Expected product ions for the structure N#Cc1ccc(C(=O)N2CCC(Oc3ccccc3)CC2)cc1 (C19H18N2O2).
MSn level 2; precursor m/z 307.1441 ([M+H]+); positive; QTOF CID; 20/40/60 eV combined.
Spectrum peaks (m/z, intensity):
75.023	25	C6H3+
102.034	446	C7H4N+
130.030	999	C8H4NO+
159.056	39	C9H7N2O+
213.103	571	C13H13N2O+
307.145	116	C19H19N2O2+
